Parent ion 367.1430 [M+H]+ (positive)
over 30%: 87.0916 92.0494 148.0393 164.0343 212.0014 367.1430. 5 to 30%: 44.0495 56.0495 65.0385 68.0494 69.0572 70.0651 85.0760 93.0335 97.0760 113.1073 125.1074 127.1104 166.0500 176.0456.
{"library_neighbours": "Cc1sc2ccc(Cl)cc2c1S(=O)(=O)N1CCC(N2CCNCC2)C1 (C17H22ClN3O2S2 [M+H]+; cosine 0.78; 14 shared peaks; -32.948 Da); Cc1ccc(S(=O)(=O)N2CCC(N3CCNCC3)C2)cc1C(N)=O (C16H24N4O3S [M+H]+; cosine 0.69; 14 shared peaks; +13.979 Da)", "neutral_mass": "366.1362", "formula": "C16H22N4O4S", "precursor_ion": "C16H23N4O4S+", "smiles": "C1CN(C2CCN(S(=O)(=O)c3ccc4c(c3)oc(=O)n4C)C2)CCN1", "instrument": "Orbitrap ID-X, MSn scans merged into one pseudo-MS2", "collision_energy": "stepped or merged NCE 20/40/45/60"}
